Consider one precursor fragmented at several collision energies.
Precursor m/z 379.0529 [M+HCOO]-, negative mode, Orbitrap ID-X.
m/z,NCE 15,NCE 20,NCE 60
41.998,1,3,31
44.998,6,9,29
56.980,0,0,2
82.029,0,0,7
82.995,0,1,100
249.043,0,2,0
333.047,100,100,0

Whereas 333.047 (C16H14ClN2O2S-) is the most intense fragment under gentle conditions, 82.995 (C4H3S-) prevails under harsh ones.
formula	C16H15ClN2O2S
smiles	O=C(NCC1CC(=O)N(c2ccc(Cl)cc2)C1)c1cccs1
